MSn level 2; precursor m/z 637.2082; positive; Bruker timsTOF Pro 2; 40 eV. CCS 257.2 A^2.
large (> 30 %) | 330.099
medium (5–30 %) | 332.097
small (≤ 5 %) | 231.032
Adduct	[2M+Na]+
Neutral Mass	307.1103
Formula	C13H17N5O2S
Smiles	COc1ccc(-n2cnnc2SC(C)C(=O)N(C)C)cn1
